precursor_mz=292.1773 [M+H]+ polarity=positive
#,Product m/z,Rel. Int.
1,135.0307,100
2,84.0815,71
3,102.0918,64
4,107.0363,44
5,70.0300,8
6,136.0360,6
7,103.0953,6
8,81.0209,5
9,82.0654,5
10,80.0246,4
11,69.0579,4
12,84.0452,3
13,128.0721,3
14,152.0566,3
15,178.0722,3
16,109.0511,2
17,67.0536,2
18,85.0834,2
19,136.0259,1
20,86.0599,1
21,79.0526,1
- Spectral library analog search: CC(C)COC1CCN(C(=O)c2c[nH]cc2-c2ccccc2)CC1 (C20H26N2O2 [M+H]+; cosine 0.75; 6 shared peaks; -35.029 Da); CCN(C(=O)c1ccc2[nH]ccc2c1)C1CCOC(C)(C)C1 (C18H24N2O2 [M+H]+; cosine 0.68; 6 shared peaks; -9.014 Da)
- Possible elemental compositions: C14H21N5O2 (+1.7 ppm), C12H26N3O3P (-4.0 ppm), C13H26ClN3O2 (-4.6 ppm), C9H21F4N5O (+6.2 ppm), C13H25NO6 (+6.3 ppm); 9 CHNOPSFCl formulas within 10 ppm
- Which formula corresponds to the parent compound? C14H21N5O2
- Major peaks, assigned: 135.0307 C5H3N4O+, 107.0363 C4H3N4+, 102.0918 C5H12NO+, 84.0815 C5H10N+, 84.0452 C4H6NO+, 82.0654 C5H8N+, 70.0300 C3H4NO+, 69.0579 C4H7N+
- Propose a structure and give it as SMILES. n1(C(C)(C)C)cc(C#N)c(NC(=O)N2CCOC(C)C2)n1
- Which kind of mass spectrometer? Bruker timsTOF Pro 2
- Which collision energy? 60 eV
- CCS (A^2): 172.6
